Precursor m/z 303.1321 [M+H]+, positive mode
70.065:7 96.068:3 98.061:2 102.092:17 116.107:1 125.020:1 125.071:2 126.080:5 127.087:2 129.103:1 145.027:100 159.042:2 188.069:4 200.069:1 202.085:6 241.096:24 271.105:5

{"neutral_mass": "302.1242", "formula": "C14H17F3N2O2", "smiles": "c1(F)cc(F)c(CN2CCN(CCOC)C(=O)C2)cc1F", "instrument": "Bruker timsTOF Pro 2", "collision_energy": "40 eV", "ccs": "165.3"}
